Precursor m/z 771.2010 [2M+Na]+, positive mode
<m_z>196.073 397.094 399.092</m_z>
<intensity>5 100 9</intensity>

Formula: C17H18N4O4S
Fragments: 397.094 C17H18N4NaO4S+
Smiles: COc1ccc(S(=O)(=O)Nc2ccn(Cc3ccccn3)n2)cc1OC
Instrument: Bruker timsTOF Pro 2
Collision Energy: stepped 20/40/60 eV
Ccs: 262.2
